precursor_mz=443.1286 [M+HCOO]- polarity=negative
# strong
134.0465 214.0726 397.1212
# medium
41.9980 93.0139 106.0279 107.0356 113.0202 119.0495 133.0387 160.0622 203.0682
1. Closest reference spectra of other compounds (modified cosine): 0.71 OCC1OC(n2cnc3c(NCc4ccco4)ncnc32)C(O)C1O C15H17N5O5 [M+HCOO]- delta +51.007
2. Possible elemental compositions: C19H16F2N6O2 (+0.3 ppm), C21H19F5O2 (-0.3 ppm), C19H24FO6P (+2.4 ppm), C16H22F4N2O3S (+4.2 ppm); 83 CHNOPSFCl formulas within 5 ppm
3. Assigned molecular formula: C19H16F2N6O2
4. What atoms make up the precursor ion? C20H17F2N6O4-
5. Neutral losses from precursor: CH2O2 (formic acid from the adduct) to 397.1212
6. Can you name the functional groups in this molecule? amide; benzene ring; furan; pyrazole; pyrimidine; aryl fluoride
7. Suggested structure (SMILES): O=C(NCCn1ncc2c(NCc3ccco3)ncnc21)c1ccc(F)cc1F
8. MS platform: Orbitrap ID-X
9. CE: stepped or merged NCE 15/20/60
